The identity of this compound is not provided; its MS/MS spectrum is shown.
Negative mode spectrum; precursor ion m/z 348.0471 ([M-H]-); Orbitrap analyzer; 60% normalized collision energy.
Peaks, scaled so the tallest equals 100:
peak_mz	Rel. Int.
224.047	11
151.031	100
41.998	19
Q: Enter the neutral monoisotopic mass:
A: 349.0539
Q: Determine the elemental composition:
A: C17H16ClNO3S
Q: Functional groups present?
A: carboxylic acid, amide, benzene ring, pyrrolidine, thiophene, aryl chloride
Q: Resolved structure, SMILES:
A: O=C(O)C1CN(C(=O)Cc2ccsc2)CC1c1ccc(Cl)cc1
